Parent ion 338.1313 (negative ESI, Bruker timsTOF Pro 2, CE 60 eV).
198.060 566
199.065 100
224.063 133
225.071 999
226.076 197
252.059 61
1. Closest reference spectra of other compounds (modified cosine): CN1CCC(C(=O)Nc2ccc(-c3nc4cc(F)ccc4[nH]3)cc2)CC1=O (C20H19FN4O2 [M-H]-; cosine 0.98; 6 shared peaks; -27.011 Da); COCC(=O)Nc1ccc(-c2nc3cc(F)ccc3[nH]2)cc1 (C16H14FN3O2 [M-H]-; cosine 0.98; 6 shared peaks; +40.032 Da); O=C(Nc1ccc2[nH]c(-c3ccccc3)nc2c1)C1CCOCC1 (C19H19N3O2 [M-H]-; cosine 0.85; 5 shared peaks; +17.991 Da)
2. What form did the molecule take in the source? [M-H]-
3. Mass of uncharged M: 339.1383
4. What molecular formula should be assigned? C19H18FN3O2
5. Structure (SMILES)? O=C(Nc1ccc(-c2nc3cc(F)ccc3[nH]2)cc1)C1CCOCC1
6. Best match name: N-[4-(5-fluoro-1H-1,3-benzodiazol-2-yl)phenyl]oxane-4-carboxamide
